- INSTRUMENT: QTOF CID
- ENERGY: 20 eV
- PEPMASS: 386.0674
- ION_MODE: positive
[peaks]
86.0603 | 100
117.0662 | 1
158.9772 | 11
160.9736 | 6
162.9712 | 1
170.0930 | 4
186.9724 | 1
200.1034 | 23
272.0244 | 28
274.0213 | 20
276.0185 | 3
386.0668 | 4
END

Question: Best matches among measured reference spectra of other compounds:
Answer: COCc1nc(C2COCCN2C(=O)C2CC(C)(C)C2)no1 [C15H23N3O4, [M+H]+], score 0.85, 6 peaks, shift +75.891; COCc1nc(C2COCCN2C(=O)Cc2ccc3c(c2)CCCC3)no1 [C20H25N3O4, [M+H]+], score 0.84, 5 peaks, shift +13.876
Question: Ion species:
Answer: [M+H]+
Question: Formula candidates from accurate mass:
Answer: C16H17Cl2N3O4 (+1.3 ppm), C10H9ClF5N9 (+3.0 ppm), C14H21ClFNO4S2 (+4.3 ppm); 172 CHNOPSFCl formulas within 10 ppm
Question: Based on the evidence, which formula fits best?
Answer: C16H17Cl2N3O4
Question: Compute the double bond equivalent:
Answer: 9
Question: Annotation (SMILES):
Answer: COCc1nc(C2COCCN2C(=O)Cc2c(Cl)cccc2Cl)no1
